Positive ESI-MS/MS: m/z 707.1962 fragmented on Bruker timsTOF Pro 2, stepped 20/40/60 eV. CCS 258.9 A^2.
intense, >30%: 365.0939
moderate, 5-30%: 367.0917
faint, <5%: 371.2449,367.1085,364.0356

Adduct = [2M+Na]+
Formula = C18H18N2O3S
